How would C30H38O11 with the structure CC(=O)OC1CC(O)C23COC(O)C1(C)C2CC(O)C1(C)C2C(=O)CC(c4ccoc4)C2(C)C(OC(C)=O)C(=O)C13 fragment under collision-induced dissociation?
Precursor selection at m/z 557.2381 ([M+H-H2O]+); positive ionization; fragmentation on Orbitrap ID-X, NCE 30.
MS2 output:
strong (>30%): 95.049 [C6H7O+] 121.028 [C7H5O2+] 163.075 [C10H11O2+] 251.143 261.113 [C15H17O4+] 279.138 325.144 [C20H21O4+] 391.191 [C25H27O4+] 419.186 [C26H27O5+] 437.197 [C26H29O6+]
medium (5-30%): 297.149 373.180
